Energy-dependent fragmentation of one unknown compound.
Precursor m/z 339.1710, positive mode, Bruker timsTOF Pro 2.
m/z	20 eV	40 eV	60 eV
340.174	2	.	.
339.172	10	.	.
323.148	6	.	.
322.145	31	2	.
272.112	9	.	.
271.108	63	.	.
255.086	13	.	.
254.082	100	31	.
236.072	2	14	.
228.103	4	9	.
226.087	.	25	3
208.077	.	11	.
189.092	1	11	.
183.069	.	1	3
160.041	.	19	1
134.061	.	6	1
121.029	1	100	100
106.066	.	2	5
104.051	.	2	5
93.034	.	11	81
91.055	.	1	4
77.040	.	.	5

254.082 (C15H12NO3+) rules the low-energy spectrum, and 121.029 (C7H5O2+) rules the high-energy one.
ADDUCT: [M+H]+
FRAGMENTS: 322.145 C20H20NO3+, 271.108 C15H15N2O3+, 254.082 C15H12NO3+, 236.072 C15H10NO2+, 226.087 C14H12NO2+, 208.077 C14H10NO+, 189.092 C12H13O2+, 160.041 C9H6NO2+
FORMULA: C20H22N2O3
SMILES: Cc1c(NC(=O)c2cccc(OC3CCCC3)c2)cccc1C(N)=O
NAME: 3-[3-(cyclopentyloxy)benzamido]-2-methylbenzamide
